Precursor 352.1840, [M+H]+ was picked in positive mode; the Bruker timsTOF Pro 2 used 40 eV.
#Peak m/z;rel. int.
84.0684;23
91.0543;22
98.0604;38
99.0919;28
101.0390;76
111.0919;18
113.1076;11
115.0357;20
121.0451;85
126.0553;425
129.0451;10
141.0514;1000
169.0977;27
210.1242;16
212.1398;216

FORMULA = C18H23F2N3O2
SMILES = CC(c1ccc(F)c(F)c1)N1CCN(CCN2C(=O)CCC2=O)CC1
